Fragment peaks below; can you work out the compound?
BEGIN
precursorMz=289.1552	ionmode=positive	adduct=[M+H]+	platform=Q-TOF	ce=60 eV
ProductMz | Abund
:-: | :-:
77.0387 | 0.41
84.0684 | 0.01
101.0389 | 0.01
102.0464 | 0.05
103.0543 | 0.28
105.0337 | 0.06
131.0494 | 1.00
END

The [M+H]+ assignment implies a neutral mass of 289.1552 - 1.0073 = 288.1479 Da.
The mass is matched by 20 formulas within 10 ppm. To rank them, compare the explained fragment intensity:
C16H20N2O3 +1.8 ppm, 100%
C7H22FN6O3P +1.5 ppm, 71%
C9H20N8OS -0.5 ppm, 44%
C16H20N2O3 (+1.8 ppm, RDBE 8) gives the best fit to the product ions.
Product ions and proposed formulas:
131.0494 C9H7O+, loss of C7H14N2O2
103.0543 C8H7+, loss of C8H14N2O3
102.0464 C8H6+, loss of C8H15N2O3
77.0387 C6H5+, loss of C10H16N2O3; phenyl
Bond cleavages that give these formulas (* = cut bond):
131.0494 *Cc1cc2ccccc2o1
Verdict: 3-{4-[(1-benzofuran-2-yl)methyl]piperazin-1-yl}propanoic acid, formula C16H20N2O3, SMILES O=C(O)CCN1CCN(Cc2cc3ccccc3o2)CC1.
